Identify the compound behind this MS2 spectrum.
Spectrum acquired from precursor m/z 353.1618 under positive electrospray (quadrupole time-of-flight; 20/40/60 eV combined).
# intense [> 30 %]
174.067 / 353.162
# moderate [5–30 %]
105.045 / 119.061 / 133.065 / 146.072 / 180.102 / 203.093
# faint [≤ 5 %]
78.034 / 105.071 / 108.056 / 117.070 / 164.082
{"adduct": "[M+H]+", "neutral_mass": "352.1535", "precursor_ion": "C19H21N4O3+", "fragments": "203.093 C10H11N4O+; 180.102 C10H14NO2+; 174.067 C9H8N3O+; 146.072 C8H8N3+; 133.065 C9H9O+", "formula": "C19H20N4O3", "rdbe": "12", "groups": "carboxylic acid; amide; benzene ring; pyrazole; pyrimidine", "name": "2-benzyl-3-({2,7-dimethylpyrazolo[1,5-a]pyrimidin-6-yl}formamido)propanoic acid", "smiles": "Cc1cc2ncc(C(=O)NCC(Cc3ccccc3)C(=O)O)c(C)n2n1"}
